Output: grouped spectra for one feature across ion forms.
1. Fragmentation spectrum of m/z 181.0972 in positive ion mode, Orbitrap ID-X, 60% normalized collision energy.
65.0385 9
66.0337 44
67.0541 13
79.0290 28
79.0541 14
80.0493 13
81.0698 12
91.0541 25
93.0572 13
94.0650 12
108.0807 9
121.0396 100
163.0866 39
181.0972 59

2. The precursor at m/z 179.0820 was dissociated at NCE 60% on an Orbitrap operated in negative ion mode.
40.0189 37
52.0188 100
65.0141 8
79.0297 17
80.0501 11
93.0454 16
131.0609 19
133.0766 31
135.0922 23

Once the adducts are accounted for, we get 180.0899 from 181.0972 as [M+H]+; 180.0893 from 179.0820 as [M-H]-.
Q: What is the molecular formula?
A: C9H12N2O2
Q: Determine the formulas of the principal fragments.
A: from the [M+H]+ precursor, 163.0866 C9H11N2O+, 121.0396 C6H5N2O+, 93.0572 C6H7N+, 79.0290 C4H3N2+, 67.0541 C5H7+
Q: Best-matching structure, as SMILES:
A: OC(=O)c1n[nH]c2c1CC(C)CC2
Q: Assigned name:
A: 5-Methyl-4,5,6,7-tetrahydro-2H-indazole-3-carboxylic acid
